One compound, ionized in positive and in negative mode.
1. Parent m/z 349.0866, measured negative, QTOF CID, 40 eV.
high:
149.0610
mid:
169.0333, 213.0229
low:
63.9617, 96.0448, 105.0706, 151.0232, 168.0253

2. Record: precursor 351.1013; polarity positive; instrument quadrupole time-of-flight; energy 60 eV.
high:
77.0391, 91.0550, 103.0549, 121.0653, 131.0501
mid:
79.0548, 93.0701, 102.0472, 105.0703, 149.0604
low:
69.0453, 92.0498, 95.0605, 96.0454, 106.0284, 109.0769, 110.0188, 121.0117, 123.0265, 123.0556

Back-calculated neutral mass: 350.0939 from 349.0866 as [M-H]-; 350.0940 from 351.1013 as [M+H]+.
Top-ranked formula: C16H18N2O5S
Fragment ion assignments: from the [M-H]- precursor, 213.0229 C9H9O4S-, 169.0333 C8H9O2S-, 149.0610 C9H9O2-, 105.0706 C8H9-, 96.0448 C5H6NO-
Write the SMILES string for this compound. Cc1cc(C)c(S(=O)(=O)Nc2c(C)noc2C2CC2)cc1C(=O)O
